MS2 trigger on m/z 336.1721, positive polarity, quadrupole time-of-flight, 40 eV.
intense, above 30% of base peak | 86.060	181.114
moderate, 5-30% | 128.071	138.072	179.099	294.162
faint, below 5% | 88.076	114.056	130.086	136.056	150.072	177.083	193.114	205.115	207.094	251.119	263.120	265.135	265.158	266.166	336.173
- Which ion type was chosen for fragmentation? [M+H]+
- From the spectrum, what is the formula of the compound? C17H22FN3O3
- Report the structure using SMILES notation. CC(=O)N1CCOC(C(=O)N2CCN(c3cccc(F)c3)CC2)C1
